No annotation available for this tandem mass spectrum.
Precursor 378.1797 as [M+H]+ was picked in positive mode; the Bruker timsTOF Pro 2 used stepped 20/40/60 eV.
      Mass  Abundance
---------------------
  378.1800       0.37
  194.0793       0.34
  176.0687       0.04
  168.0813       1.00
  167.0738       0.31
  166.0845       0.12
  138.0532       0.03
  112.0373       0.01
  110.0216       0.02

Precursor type [M+H]+; M(neutral) = 378.1797 - 1.0073 = 377.1724 Da.
70 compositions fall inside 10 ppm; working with C20H22F3N3O (+2.5 ppm; RDBE 10).
Assign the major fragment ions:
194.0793 C8H11F3NO+, loss of C12H12N2
176.0687 C8H9F3N+, loss of C12H14N2O
168.0813 C12H10N+, loss of C8H13F3N2O
166.0845 C7H11F3N+, loss of C13H12N2O
Best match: c1ccc(C(NC(=O)C2CCN(CC(F)(F)F)CC2)c2ccccn2)cc1 [C20H22F3N3O]
